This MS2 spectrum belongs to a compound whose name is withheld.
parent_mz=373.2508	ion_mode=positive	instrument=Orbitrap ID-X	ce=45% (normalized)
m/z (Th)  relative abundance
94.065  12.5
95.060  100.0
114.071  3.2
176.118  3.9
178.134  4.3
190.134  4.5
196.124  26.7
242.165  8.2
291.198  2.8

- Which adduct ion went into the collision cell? [M+H]+
- Theoretical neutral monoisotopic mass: 372.2438
- Elemental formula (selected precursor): C20H30FN6+
- What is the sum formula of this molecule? C20H29FN6
- Compound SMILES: Cc1nc2c(c(N(C)CC3CC(F)CN3Cc3nccn3C)n1)CCCC2
